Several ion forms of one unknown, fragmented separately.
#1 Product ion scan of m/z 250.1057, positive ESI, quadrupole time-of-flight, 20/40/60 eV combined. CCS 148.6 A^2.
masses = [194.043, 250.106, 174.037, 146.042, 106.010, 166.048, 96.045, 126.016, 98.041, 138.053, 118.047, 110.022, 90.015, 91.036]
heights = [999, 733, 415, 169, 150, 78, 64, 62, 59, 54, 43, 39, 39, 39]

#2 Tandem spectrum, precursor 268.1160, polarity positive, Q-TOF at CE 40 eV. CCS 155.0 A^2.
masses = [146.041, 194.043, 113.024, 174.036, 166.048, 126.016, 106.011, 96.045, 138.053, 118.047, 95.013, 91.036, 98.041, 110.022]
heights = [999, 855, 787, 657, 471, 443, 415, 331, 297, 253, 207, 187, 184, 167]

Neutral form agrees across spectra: 267.1090 from 250.1057 as [M+H-H2O]+; 267.1087 from 268.1160 as [M+H]+.
1. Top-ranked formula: C11H16F3NO3
2. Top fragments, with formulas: from the [M+H]+ precursor, 194.043 C7H7F3NO2+, 174.036 C7H6F2NO2+, 166.048 C6H7F3NO+, 146.041 C6H6F2NO+, 113.024 C5H5O3+
3. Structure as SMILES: O=C(C1CC1C(=O)O)N(CCCC)CC(F)(F)F
